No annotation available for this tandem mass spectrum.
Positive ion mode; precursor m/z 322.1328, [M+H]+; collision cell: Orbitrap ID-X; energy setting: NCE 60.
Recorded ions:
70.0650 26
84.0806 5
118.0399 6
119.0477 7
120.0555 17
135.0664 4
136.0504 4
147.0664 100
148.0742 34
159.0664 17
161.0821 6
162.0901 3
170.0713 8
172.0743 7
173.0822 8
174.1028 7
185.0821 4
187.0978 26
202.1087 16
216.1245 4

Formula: C14H19N5O2S
Smiles: CN(C1CCN(c2ncnc3[nH]ccc23)C1)S(=O)(=O)C1CC1
Name: N-methyl-N-(1-{7H-pyrrolo[2,3-d]pyrimidin-4-yl}pyrrolidin-3-yl)cyclopropanesulfonamide
